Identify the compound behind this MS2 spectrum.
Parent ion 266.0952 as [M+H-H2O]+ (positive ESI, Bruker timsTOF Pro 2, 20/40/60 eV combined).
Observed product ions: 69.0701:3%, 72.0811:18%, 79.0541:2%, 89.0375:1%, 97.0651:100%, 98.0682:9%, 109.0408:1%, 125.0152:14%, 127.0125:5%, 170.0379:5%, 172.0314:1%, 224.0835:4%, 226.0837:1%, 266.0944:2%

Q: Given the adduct [M+H-H2O]+, what is the neutral mass? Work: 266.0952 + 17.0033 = 283.0985 Da.
Accurate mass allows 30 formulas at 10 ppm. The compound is C14H18ClNO3 (+3.4 ppm, 6 rings plus double bonds).
Identify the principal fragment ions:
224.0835 C12H15ClNO+, loss of C2H2O
170.0379 C8H9ClNO+, loss of C6H8O
125.0152 C7H6Cl+, loss of C7H11NO2; chlorobenzyl
97.0651 C6H9O+, loss of C8H8ClNO
72.0811 C4H10N+, loss of C10H7ClO2
Bond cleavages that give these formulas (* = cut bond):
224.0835 *C(C)(CC)NC(=O)Cc1cccc(Cl)c1
170.0379 *NC(=O)Cc1cccc(Cl)c1
125.0152 *Cc1cccc(Cl)c1
97.0651 *C(=O)CC(*)(C)CC
Structure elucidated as CCC(C)(CC(=O)O)NC(=O)Cc1cccc(Cl)c1; its formula is C14H18ClNO3.
